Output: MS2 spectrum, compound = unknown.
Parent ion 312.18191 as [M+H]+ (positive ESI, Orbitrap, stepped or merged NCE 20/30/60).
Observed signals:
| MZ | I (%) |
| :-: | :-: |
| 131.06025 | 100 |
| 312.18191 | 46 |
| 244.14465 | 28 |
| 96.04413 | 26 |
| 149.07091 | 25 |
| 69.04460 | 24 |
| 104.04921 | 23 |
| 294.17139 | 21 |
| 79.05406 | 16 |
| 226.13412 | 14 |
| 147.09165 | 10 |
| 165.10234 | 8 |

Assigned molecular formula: C17H21N5O
Structural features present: alcohol; secondary amine; pyridine; pyrazole
Structure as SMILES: OC1CC(Cn2cccn2)CC1NCc1cc2ccccn2n1
